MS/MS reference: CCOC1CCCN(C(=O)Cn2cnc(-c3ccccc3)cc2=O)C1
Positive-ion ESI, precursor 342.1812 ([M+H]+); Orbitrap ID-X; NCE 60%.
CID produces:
44.0494 : 5
55.0177 : 100
55.0540 : 7
56.0492 : 6
70.0648 : 11
80.0492 : 4
82.0648 : 52
84.0805 : 42
91.0539 : 7
96.0805 : 13
98.0961 : 28
103.0539 : 17
142.1224 : 8
146.0598 : 18
185.0707 : 10
203.0813 : 10
